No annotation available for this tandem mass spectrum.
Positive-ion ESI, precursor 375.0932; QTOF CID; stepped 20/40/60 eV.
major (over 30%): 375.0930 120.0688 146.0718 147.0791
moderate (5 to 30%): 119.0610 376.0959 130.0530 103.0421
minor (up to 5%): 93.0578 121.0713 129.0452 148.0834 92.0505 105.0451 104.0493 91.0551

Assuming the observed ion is [M+H]+, M is 375.0932 - 1.0073 = 374.0859 Da.
formula_candidates=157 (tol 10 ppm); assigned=C17H15FN4O3S; error=+2.8 ppm; rdbe=12
Explained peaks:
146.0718 C8H8N3+, loss of C9H8FNO3S
130.0530 C8H6N2+, loss of C9H10FN2O3S
129.0452 C8H5N2+, loss of C9H11FN2O3S
Annotated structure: 7-fluoro-N-(5-methyl-1H-indazol-6-yl)-2-oxo-1,2,3,4-tetrahydroquinoline-6-sulfonamide (C17H15FN4O3S), Cc1cc2cn[nH]c2cc1NS(=O)(=O)c1cc2c(cc1F)NC(=O)CC2
